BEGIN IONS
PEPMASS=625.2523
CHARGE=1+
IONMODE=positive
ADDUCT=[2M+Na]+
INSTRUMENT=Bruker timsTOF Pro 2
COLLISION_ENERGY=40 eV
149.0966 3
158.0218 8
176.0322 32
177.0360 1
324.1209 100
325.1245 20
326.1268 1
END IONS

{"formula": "C17H19NO4", "smiles": "COc1ccc(C(C)COC(=O)c2ccc(C)[nH]c2=O)cc1"}
